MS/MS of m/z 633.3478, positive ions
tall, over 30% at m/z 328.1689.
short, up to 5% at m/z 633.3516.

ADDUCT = [2M+Na]+
NEUTRAL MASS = 305.1791
FORMULA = C18H24FNO2
INSTRUMENT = Bruker timsTOF Pro 2
COLLISION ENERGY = 20/40/60 eV combined
CCS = 249.6
